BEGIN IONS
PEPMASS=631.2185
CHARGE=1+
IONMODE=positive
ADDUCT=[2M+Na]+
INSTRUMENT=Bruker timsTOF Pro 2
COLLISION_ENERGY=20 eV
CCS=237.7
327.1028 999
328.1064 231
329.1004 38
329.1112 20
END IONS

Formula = C17H20O3S
Fragments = 327.1028 C17H20NaO3S+
